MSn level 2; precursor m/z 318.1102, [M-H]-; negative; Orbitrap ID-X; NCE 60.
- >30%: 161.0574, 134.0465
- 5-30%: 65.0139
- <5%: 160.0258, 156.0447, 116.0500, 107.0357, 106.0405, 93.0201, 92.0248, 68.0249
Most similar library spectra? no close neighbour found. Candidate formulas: C12H18FN3O6 (-1.5 ppm), C16H13N7O (-2.1 ppm), C13H22NO6P (-3.1 ppm), C12H21ClF3NO3 (+4.0 ppm); 24 CHNOPSFCl formulas within 5 ppm. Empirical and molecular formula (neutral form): C16H13N7O. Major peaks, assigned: 161.0574 C6H5N6-; 156.0447 C10H6NO-; 68.0249 C2H2N3-. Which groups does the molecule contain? amide, benzene ring, indole, pyrimidine. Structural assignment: O=C(Cn1ccc2ccccc21)Nc1cc(-n2cncn2)ncn1.
